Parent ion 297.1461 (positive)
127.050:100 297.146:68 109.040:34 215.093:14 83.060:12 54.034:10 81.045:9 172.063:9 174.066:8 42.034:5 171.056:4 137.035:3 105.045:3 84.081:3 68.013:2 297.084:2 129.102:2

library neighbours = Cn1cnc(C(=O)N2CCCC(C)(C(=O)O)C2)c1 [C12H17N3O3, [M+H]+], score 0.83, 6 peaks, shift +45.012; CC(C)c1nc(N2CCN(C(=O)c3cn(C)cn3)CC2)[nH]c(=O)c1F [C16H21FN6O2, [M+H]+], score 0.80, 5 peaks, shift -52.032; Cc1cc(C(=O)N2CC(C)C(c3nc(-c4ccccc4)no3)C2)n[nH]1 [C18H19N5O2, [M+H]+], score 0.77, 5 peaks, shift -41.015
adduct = [M+H]+
formula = C15H16N6O
precursor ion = C15H17N6O+
fragments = 215.093 C11H11N4O+; 109.040 C5H5N2O+; 83.060 C4H7N2+; 81.045 C4H5N2+
smiles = N(C(=O)c1cn(C)cn1)c1ccc(-n2nc(C)cc2C)nc1
instrument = Orbitrap ID-X, MSn scans merged into one pseudo-MS2
collision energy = merged NCE 20/30/40/60
